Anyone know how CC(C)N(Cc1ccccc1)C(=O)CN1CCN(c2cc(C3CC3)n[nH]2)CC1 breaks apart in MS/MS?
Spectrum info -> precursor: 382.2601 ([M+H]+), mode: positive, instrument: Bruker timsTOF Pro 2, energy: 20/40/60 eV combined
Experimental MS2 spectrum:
peak_mz,height [%],assignment
124.0879,6,C6H10N3+
134.0726,4,C7H8N3+
150.1036,9,C8H12N3+
162.1034,10,C9H12N3+
175.0990,11,C9H11N4+
190.1223,43,C12H16NO+
205.1459,100,C11H17N4+
382.2622,85,C22H32N5O+
Collision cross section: 203.9
